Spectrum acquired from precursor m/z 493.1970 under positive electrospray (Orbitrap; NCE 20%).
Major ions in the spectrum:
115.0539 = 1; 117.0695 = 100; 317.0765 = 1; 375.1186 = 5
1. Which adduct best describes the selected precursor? [M+H]+
2. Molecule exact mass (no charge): 492.1897
3. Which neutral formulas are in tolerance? C27H28N2O7 (+0.1 ppm), C26H34FO4PS (-0.5 ppm), C29H33O3PS (+1.9 ppm), C23H27F3N6OS (-4.5 ppm), C17H26F6N6O4 (-4.6 ppm); 164 CHNOPSFCl formulas within 5 ppm
4. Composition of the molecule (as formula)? C27H28N2O7
5. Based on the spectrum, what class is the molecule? Pyridines and derivatives / Hydropyridines
6. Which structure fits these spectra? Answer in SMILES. COCCOC(=O)C1=C(C)NC(C)=C(C(=O)OCC=Cc2ccccc2)C1c1cccc([N+](=O)[O-])c1
7. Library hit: cilnidipine
